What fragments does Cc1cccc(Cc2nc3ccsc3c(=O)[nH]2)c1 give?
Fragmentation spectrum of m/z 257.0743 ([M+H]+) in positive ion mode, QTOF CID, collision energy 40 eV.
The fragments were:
77.039 (7%) C6H5+; 79.054 (8%) C6H7+; 98.006 (14%); 105.070 (100%) C8H9+; 110.006 (10%); 126.001 (26%); 135.002 (86%) C6H3N2S+; 135.986 (36%) C6H2NOS+; 138.001 (66%); 165.012 (43%) C7H5N2OS+; 240.048 (8%) C14H10NOS+; 257.074 (19%) C14H13N2OS+
CCS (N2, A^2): 157.1
